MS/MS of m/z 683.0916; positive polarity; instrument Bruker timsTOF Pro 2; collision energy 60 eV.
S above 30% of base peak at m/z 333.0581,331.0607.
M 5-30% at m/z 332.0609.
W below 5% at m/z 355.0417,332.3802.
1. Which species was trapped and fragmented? [2M+Na]+
2. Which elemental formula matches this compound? C15H11ClN4O3
